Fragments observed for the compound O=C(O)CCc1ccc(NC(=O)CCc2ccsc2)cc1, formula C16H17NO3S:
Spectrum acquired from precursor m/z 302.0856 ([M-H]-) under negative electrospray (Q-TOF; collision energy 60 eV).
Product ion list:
# abundant (over 30%)
92.0512 / 96.0047
# less abundant (5 to 30%)
82.9975 / 109.0121 / 111.0281 / 118.0637 / 118.0663 / 120.0801 / 132.0474
# low abundance (up to 5%)
111.0246 / 120.0867 / 160.0762 / 178.0308
CCS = 168.9
